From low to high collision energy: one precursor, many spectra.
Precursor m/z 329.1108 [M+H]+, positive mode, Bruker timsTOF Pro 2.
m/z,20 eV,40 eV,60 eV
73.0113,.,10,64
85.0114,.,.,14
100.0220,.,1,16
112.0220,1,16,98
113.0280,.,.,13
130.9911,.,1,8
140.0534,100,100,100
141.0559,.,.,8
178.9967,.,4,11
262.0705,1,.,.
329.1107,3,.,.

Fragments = 140.0534 C7H10NS+, 112.0220 C5H6NS+, 100.0220 C4H6NS+
Formula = C13H20N4O2S2
Smiles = CCC(NS(=O)(=O)c1cnn(C(C)C)c1)c1ncc(C)s1
